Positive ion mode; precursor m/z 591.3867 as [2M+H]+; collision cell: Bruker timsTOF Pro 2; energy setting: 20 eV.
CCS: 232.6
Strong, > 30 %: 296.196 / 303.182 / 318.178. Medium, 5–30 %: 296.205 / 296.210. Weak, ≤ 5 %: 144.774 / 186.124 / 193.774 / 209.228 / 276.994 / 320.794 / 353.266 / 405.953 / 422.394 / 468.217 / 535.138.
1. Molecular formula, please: C15H25N3O3
2. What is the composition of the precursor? C30H51N6O6+
3. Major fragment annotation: 296.196 C15H26N3O3+
4. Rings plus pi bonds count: 5
5. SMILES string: C(CC(=O)N1CC(OC)CC1COC)c1c(C)n[nH]c1C
